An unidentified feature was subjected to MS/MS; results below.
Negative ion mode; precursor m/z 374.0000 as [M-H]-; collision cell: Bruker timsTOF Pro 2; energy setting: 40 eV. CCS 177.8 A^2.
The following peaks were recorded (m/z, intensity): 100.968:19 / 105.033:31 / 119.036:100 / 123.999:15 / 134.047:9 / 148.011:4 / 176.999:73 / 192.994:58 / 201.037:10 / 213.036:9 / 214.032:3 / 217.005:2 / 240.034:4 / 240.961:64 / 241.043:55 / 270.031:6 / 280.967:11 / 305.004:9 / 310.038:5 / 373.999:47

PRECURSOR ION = C12H7F3N5O2S2-
FRAGMENTS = 240.961 C7H4F3O2S2-; 176.999 C7H4F3S-; 134.047 C5H4N5-; 119.036 C5H3N4-; 100.968 CF3S-
FORMULA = C12H8F3N5O2S2
RDBE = 10
GROUPS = aniline nitrogen, sulfonamide, thioether, benzene ring, pyrimidine, trifluoromethyl
SMILES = O=S(=O)(Nc1nc2ncccn2n1)c1ccc(SC(F)(F)F)cc1
NAME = N-{[1,2,4]triazolo[1,5-a]pyrimidin-2-yl}-4-[(trifluoromethyl)sulfanyl]benzene-1-sulfonamide
